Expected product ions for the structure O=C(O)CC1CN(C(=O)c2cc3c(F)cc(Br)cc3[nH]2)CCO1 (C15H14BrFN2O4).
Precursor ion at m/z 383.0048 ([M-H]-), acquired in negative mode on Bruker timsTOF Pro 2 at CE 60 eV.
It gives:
211.9512=869 <C8H4BrFN->; 210.9431=115; 132.0253=24 <C8H3FN->; 78.9190=1000 <Br->
Collision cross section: 175.7
